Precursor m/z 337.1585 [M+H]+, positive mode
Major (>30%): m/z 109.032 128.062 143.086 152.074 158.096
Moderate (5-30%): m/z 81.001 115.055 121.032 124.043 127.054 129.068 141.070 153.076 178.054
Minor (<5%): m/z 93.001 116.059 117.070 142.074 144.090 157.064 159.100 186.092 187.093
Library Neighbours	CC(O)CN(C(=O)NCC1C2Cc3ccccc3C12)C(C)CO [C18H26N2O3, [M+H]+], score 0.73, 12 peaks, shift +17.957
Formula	C17H24N2O3S
Precursor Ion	C17H25N2O3S+
Smiles	CCS(=O)(=O)CCN(C)C(=O)NCC1C2Cc3ccccc3C12
Instrument	Bruker timsTOF Pro 2
Collision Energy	40 eV
Ccs	253.7
